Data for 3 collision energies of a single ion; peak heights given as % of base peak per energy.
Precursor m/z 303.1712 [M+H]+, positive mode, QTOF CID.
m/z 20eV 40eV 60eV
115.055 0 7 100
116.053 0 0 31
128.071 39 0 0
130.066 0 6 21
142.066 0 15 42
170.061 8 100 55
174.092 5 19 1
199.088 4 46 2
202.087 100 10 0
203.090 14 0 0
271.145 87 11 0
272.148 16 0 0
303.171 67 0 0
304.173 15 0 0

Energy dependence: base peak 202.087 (C12H12NO2+) at low CE -> 115.055 (C9H7+) at high CE.
{"formula": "C17H22N2O3", "smiles": "CCOC1CN(C(=O)c2cc3ccccc3n2CCOC)C1", "name": "2-(3-ethoxyazetidine-1-carbonyl)-1-(2-methoxyethyl)-1H-indole"}
